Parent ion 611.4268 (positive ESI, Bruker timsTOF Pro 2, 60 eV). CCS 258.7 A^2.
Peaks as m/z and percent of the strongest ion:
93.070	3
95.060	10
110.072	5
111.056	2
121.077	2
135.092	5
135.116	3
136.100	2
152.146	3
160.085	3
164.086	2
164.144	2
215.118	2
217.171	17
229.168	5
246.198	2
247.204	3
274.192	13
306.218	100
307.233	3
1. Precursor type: [2M+H]+
2. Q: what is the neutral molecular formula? C17H27N3O2
3. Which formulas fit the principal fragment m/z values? 306.218 C17H28N3O2+, 274.192 C16H24N3O+, 135.116 C10H15+, 110.072 C5H8N3+, 95.060 C5H7N2+, 93.070 C7H9+
4. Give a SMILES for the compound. COC(C(=O)NCC1CC1C1CCCCC1)c1cnn(C)c1
